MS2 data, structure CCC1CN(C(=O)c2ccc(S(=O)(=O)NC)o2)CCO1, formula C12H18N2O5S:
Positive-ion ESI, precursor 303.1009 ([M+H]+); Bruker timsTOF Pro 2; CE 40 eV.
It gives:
mz,intensity
68.050,403
78.001,266
95.013,78
96.045,382
98.097,51
111.008,210
124.040,519
152.107,33
168.066,42
188.001,999
190.000,65
231.044,73
232.028,139
CCS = 170.2
